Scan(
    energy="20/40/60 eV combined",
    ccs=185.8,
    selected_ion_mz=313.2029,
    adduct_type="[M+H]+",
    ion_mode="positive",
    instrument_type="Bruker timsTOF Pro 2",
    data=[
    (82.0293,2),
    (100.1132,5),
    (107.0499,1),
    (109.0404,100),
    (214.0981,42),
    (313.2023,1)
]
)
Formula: C18H24N4O
Smiles: N(C(=O)c1cnn(C)c1)c1ccc(CN2CCCCC2C)cc1
